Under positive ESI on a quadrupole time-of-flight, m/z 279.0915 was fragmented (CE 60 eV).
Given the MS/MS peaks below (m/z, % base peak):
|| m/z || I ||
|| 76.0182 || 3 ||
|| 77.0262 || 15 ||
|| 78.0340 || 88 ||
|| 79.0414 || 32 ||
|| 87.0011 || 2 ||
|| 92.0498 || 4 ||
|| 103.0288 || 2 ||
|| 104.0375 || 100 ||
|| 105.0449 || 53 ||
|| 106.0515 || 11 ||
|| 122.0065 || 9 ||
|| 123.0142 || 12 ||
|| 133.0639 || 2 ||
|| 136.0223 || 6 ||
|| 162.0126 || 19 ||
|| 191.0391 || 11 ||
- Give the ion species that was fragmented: [M+H]+
- Empirical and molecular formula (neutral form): C12H14N4O2S
- Output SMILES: CCCN(CC(=O)O)c1nnc(-c2ccccn2)s1
